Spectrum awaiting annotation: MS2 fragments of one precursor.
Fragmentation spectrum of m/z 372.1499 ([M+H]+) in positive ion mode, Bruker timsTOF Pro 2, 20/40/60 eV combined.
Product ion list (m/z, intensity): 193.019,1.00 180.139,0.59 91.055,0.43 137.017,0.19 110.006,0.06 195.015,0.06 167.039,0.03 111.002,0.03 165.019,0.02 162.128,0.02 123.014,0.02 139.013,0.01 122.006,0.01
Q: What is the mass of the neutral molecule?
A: 371.1416
Q: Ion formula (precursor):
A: C18H22N5O2S+
Q: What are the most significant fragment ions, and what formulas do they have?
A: 193.019 C7H5N4OS+, 180.139 C11H18NO+, 167.039 C6H7N4S+, 91.055 C7H7+
Q: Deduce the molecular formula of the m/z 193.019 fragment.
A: C7H5N4OS+
Q: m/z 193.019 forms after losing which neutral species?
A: C11H17NO
Q: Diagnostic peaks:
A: 91.055 = benzyl/tropylium
Q: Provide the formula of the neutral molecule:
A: C18H21N5O2S
Q: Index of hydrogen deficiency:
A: 11
Q: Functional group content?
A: alcohol; urea; benzene ring; pyrazole; thiazole
Q: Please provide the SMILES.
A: CCC(O)CN(Cc1ccccc1)C(=O)Nc1c[nH]nc1-c1nccs1
